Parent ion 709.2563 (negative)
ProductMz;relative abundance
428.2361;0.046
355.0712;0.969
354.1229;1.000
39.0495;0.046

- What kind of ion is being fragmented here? [2M-H]-
- Proposed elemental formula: C14H21N5O4S
- MS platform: Bruker timsTOF Pro 2
- Collision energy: 20 eV
- Collision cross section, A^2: 251.0
